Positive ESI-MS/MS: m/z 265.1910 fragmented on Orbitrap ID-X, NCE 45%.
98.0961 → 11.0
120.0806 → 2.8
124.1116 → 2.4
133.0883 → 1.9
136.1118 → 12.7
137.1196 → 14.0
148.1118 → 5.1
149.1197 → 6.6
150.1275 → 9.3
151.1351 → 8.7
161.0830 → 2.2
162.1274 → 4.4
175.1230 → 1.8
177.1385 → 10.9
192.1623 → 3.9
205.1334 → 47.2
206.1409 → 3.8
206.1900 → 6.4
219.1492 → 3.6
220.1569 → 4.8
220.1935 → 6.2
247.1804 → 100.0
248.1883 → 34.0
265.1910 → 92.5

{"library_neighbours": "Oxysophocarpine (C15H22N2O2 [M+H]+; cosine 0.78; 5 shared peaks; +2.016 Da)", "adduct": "[M+H]+", "neutral_mass": "264.1838", "formula": "C15H24N2O2", "precursor_ion": "C15H25N2O2+", "neutral_losses": "H2O (water) to 247.1804", "class": "Matrine alkaloids", "np_class": "Alkaloids / Lysine alkaloids", "name": "Oxysophoridine", "smiles": "C1C2CCC[N+]3([O-])CCCC(C4CCCC(=O)N14)C23", "reported_from": "Sophora flavescens, Sophora tonkinensis, Sophora alopecuroides, Sophora pachycarpa and others"}
